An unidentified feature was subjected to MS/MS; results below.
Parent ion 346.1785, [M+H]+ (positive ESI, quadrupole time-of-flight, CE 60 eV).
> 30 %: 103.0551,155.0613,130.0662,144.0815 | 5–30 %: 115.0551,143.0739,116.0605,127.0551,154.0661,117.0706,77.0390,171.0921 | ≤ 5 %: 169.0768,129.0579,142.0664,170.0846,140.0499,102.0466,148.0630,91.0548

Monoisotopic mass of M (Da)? 345.1702. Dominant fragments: 171.0921 C11H11N2+, 169.0768 C11H9N2+, 155.0613 C10H7N2+, 154.0661 C11H8N+, 77.0390 C6H5+. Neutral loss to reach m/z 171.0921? C8H9N5. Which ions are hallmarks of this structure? 77.0390 = phenyl. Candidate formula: C19H19N7. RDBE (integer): 14. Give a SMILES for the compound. Cn1cc(-c2ccccc2CNc2ncnc3c2ncn3C2CC2)cn1.
